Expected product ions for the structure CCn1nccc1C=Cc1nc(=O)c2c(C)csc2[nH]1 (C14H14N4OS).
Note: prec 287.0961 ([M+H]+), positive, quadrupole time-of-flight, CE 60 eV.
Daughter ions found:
strong (>30%): 68.050 93.045 111.014 120.056 139.009 140.016
medium (5-30%): 66.034 78.034 85.011 92.050 103.029 110.006 112.022 116.050 121.039 160.022 170.071 187.032 199.021 215.028
